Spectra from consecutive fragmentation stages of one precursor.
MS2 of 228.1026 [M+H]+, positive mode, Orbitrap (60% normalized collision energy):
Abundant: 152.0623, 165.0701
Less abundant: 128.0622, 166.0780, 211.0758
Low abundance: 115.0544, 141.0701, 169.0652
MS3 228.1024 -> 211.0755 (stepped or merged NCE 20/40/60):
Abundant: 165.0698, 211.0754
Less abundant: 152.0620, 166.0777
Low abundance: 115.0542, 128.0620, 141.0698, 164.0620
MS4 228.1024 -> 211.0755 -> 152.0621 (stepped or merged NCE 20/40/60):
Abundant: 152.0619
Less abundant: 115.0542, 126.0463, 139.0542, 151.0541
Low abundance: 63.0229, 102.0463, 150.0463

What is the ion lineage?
C14H14NO2+ -(H3N)-> C14H11O2+ -(C2H3O2)-> C12H8+
{"formula": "C14H13NO2", "smiles": "NCc1ccc(-c2cccc(C(=O)O)c2)cc1"}
